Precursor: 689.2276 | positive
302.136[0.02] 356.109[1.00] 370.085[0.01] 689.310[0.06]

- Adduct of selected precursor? [2M+Na]+
- Formula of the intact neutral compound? C15H18F3NO4
- Instrument: Bruker timsTOF Pro 2
- Which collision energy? stepped 20/40/60 eV
- CCS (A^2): 243.8
